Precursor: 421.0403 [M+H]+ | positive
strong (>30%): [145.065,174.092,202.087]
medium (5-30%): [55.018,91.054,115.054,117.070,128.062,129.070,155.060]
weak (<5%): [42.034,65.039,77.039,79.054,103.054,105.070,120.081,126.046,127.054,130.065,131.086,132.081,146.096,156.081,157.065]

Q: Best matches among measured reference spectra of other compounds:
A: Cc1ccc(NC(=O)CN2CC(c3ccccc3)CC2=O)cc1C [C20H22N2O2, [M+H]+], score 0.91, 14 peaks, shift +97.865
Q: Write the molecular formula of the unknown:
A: C18H17IN2O2
Q: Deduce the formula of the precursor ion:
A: C18H18IN2O2+
Q: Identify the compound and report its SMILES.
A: c1ccccc1C1CC(=O)N(CC(=O)Nc2ccccc2I)C1
Q: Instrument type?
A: Orbitrap ID-X, MSn scans merged into one pseudo-MS2
Q: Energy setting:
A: NCE 15/20/40/60 merged
